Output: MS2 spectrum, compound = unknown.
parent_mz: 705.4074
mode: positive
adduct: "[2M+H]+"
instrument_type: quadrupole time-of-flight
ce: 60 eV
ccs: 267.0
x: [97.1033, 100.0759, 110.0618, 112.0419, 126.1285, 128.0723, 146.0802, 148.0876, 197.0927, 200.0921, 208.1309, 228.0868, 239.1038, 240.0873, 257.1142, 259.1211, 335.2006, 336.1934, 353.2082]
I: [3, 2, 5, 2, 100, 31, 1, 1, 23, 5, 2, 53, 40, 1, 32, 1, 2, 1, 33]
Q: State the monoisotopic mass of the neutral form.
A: 352.1998
Q: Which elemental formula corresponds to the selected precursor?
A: C36H57N4O10+
Q: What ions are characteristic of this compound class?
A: 100.0759 = methylene-morpholinium
Q: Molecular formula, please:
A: C18H28N2O5
Q: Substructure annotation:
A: carboxylic acid, amide, lactam, morpholine
Q: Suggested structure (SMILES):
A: CC1CCC(N2CC(C(=O)N3CCOC(CC(=O)O)C3)CC2=O)CC1
